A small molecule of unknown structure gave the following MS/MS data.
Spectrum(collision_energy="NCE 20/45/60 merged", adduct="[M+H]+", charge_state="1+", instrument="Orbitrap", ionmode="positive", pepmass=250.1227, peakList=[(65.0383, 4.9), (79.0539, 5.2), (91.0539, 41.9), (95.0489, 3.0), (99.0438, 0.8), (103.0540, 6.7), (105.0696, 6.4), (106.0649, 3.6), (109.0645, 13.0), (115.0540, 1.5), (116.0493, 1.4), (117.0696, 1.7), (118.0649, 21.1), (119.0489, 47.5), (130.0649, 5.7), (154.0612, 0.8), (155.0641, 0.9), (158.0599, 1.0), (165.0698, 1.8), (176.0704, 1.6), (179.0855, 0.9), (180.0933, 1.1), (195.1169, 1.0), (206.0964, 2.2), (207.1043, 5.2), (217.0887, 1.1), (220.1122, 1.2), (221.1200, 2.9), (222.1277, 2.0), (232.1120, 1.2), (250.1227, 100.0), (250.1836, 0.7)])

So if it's [M+H]+, the molecule itself is 250.1227 - 1.0073 = 249.1154 Da.
The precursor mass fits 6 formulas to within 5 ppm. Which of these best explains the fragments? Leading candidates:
C17H15NO +0.2 ppm, 96%
C7H13F2N7O +1.8 ppm, 91%
C14H16FNO2 -4.3 ppm, 90%
The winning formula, C17H15NO, shows a +0.2 ppm deviation and RDBE 11.
What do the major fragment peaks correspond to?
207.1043 C15H13N+, loss of C2H3O
130.0649 C9H8N+, loss of C8H8O
118.0649 C8H8N+, loss of C9H8O
91.0539 C7H7+, loss of C10H9NO
79.0539 C6H7+, loss of C11H9NO
The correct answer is 3,5-bis(4-methylphenyl)isoxazole, C17H15NO, SMILES Cc1ccc(-c2cc(-c3ccc(C)cc3)on2)cc1.
